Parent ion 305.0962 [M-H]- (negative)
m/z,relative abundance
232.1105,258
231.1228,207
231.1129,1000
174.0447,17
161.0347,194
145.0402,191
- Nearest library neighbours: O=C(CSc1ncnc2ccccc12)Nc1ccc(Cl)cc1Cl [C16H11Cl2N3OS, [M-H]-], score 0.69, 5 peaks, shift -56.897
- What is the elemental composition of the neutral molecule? C15H18N2O3S
- Deduced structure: CC(C)CCn1c(SCC(=O)O)nc2ccccc2c1=O
- MS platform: Bruker timsTOF Pro 2
- Collision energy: 40 eV
- CCS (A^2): 255.8
